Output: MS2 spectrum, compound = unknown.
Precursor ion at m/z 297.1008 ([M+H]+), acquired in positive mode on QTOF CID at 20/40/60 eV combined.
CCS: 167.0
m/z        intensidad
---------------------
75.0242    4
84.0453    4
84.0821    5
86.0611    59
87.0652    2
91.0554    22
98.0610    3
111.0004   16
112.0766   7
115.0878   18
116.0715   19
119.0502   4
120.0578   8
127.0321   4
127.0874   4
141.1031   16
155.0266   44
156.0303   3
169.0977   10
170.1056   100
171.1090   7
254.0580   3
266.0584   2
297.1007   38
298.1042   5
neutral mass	296.0928
precursor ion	C14H18ClN2O3+
formula	C14H17ClN2O3
smiles	CNC(=O)C1CN(C(=O)C(C)Oc2ccccc2Cl)C1
